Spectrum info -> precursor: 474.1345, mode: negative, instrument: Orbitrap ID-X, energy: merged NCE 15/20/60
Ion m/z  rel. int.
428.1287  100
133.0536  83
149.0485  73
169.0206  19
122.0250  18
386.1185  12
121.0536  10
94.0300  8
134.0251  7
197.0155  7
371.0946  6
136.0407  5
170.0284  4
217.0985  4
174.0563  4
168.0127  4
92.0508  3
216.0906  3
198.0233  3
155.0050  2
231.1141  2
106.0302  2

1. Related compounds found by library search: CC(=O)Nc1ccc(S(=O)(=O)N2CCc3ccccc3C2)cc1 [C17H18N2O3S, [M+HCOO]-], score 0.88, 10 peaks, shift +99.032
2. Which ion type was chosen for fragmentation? [M+HCOO]-
3. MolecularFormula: C21H23N3O5S
4. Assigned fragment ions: 428.1287 C21H22N3O5S-, 386.1185 C19H20N3O4S-, 169.0206 C7H7NO2S-, 149.0485 C8H7NO2-, 133.0536 C8H7NO-
5. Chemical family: Benzene and substituted derivatives
6. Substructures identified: amide, lactam, methoxy, sulfonamide, benzene ring, pyrrolidine
7. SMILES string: COc1ccc2c(c1)C1(CCN(S(=O)(=O)c3ccc(NC(C)=O)cc3)C1)C(=O)N2C
8. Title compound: N-[4-({5-METHOXY-1-METHYL-2-OXO-1,2-DIHYDROSPIRO[INDOLE-3,3'-PYRROLIDIN]-1'-YL}SULFONYL)PHENYL]ACETAMIDE
